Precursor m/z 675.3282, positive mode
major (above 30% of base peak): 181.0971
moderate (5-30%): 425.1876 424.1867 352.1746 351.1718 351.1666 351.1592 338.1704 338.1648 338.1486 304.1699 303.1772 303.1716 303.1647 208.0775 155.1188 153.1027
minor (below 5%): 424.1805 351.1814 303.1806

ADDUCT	[2M+H]+
NEUTRAL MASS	337.1602
FORMULA	C17H21F2N3O2
FRAGMENTS	181.0971 C9H13N2O2+, 155.1188 C8H15N2O+, 153.1027 C8H13N2O+
RDBE	8
SMILES	CN1CC2C(CCCN2C(=O)NC(c2ccccc2)C(F)F)C1=O
INSTRUMENT	Bruker timsTOF Pro 2
COLLISION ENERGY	40 eV
CCS	252.8
